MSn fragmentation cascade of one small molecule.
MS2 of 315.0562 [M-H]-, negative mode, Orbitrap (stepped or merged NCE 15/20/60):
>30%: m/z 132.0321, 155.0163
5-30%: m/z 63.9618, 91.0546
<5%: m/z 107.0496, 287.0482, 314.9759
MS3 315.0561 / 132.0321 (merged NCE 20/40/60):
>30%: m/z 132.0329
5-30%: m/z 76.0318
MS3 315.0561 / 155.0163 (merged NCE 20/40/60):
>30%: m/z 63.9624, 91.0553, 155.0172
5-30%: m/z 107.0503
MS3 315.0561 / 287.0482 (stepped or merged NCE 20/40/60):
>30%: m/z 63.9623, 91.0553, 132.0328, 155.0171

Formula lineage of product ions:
C14H11N4O3S-, minus C7H4N4O gives C7H7O2S-
C14H11N4O3S-, minus N2 gives C14H11N2O3S-
Anyone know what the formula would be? C14H12N4O3S
Give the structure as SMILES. Cc1ccc(S(=O)(=O)Nn2nnc3ccccc3c2=O)cc1
Title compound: 4-methyl-N-(4-oxo-1,2,3-benzotriazin-3(4H)-yl)benzenesulfonamide
